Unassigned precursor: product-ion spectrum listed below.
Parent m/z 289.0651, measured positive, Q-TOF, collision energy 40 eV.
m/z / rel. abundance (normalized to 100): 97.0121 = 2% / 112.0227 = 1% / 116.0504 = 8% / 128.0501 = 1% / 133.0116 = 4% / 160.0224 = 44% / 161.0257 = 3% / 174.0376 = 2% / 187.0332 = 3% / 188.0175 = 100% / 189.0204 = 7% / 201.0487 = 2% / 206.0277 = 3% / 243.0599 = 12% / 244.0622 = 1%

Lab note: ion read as [M+H]+, so M = 289.0651 - 1.0073 = 288.0578 Da.
Mass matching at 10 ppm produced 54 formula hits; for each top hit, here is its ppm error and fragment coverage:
C7H18ClN4O2PS +0.6 ppm, 82%
C6H14ClFN6O2S +2.3 ppm, 87%
C8H11F3N2O6 +3.1 ppm, 86%
C14H12N2O3S +3.3 ppm, 90%
C8H13N6O2PS +6.9 ppm, 85%
Of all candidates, C14H12N2O3S explains the product ions best (+3.3 ppm, RDBE 10).
How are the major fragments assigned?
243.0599 C13H11N2OS+, loss of formic acid (or H2O + CO) (CH2O2)
188.0175 C10H6NOS+, loss of C4H7NO2
187.0332 C10H7N2S+, loss of C4H6O3
160.0224 C9H6NS+, loss of C5H7NO3
Which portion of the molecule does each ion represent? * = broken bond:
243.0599 *C1(NC(=O)c2csc(-c3ccccc3)n2)CC1
188.0175 *C(=O)c1csc(-c2ccccc2)n1
160.0224 *c1csc(-c2ccccc2)n1
It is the C14H12N2O3S compound drawn as O=C(O)C1(NC(=O)c2csc(-c3ccccc3)n2)CC1.
